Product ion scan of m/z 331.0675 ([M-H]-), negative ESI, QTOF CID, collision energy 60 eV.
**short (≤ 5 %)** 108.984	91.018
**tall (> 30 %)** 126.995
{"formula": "C14H15ClF2N2O3", "smiles": "O=C1CCCC(CNC(=O)c2ccc(OC(F)F)c(Cl)c2)N1"}
